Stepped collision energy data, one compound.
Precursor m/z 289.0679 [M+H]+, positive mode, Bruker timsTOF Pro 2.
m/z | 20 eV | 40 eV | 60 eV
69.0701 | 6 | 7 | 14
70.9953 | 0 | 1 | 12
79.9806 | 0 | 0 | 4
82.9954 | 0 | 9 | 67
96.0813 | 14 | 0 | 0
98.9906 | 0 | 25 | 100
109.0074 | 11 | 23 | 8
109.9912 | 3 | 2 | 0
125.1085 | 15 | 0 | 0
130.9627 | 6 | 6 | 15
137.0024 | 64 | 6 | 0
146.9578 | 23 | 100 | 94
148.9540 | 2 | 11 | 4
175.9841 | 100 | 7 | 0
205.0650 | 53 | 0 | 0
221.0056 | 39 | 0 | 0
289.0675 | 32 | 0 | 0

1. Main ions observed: 221.0056 C6H9N2O3S2+, 205.0650 C7H13N2O3S+, 175.9841 C5H6NO2S2+, 146.9578 C4H3O2S2+, 130.9627 C4H3OS2+, 125.1085 C7H13N2+, 96.0813 C6H10N+, 82.9954 C4H3S+
2. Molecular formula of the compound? C11H16N2O3S2
3. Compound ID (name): N-cyclopentyl-2-(thiophene-2-sulfonamido)acetamide
4. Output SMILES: O=C(CNS(=O)(=O)c1cccs1)NC1CCCC1
